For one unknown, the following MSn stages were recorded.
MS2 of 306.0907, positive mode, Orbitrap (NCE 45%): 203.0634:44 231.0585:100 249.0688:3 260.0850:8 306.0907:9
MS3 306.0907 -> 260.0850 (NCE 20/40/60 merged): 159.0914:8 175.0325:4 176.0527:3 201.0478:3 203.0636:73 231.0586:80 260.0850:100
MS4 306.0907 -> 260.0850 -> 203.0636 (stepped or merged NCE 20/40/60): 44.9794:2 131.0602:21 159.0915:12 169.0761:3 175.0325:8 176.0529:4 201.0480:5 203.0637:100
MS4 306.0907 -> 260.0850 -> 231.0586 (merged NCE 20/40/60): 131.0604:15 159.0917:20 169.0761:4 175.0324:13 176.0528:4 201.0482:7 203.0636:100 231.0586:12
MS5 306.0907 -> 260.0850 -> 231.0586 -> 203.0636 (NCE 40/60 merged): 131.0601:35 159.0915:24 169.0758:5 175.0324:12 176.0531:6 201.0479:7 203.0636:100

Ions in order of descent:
C14H16N3O3S+ -(CH2O2)-> C13H14N3OS+ -(C2H3NO)-> C11H11N2S+
C14H16N3O3S+ -(CH2O2)-> C13H14N3OS+ -(CH3N)-> C12H11N2OS+ -(CO)-> C11H11N2S+
Adduct: [M+H]+
Formula: C14H15N3O3S
Smiles: Nc1c(C(=O)NCC(=O)O)sc2nc3c(cc12)CCCC3
